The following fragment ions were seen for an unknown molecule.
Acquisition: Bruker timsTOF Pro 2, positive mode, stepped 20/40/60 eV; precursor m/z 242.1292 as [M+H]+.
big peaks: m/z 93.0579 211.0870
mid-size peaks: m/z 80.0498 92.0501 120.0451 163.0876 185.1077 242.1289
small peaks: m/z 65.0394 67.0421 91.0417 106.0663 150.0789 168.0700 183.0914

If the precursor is [M+H]+, then M = 242.1292 - 1.0073 = 241.1219 Da.
10 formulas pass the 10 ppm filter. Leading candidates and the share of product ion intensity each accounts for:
C14H15N3O +1.7 ppm, 100%
C11H16FN3O2 -3.0 ppm, 100%
C12H20NO2P -5.2 ppm, 99%
Coverage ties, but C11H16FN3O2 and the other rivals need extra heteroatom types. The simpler C14H15N3O is right (+1.7 ppm; RDBE 9).
Fragment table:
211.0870 C13H11N2O+, loss of methylamine (CH5N)
185.1077 C12H13N2+, loss of C2H3NO
163.0876 C9H11N2O+, loss of C5H5N
120.0451 C7H6NO+, loss of C7H10N2
93.0579 C6H7N+, loss of C8H9N2O
92.0501 C6H6N+, loss of C8H10N2O
80.0498 C5H6N+, loss of C9H10N2O
Possible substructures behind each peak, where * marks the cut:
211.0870 *C(=O)c1ccc(NCc2ccncc2)cc1
185.1077 *c1ccc(NCc2ccncc2)cc1
163.0876 *CNc1ccc(C(=O)NC)cc1
93.0579 *Cc1ccncc1
ID: CNC(=O)c1ccc(NCc2ccncc2)cc1  FORMULA: C14H15N3O
